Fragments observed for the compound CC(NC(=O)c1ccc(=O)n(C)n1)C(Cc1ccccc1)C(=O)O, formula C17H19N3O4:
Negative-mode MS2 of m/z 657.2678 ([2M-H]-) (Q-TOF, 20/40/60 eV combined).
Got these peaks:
strong (>30%): 328.130 [C17H18N3O4-]
medium (5-30%): 152.046 [C6H6N3O2-]
CCS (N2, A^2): 248.8
